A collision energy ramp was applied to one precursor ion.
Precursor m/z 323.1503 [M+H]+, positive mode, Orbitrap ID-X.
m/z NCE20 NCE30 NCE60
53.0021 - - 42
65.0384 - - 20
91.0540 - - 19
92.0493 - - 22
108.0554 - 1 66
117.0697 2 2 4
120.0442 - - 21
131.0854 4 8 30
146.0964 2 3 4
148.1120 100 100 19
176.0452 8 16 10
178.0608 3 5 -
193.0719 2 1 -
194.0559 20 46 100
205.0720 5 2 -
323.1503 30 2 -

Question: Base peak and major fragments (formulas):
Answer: 176.0452 C8H6N3O2+; 148.1120 C10H14N+; 131.0854 C10H11+; 108.0554 C5H6N3+; 91.0540 C7H7+; 53.0021 C3HO+
Question: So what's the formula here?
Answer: C18H18N4O2
Question: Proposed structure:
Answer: Cc1cc2[nH]c(=O)c(C(=O)N3CCC(c4ccccc4)C3)cn2n1
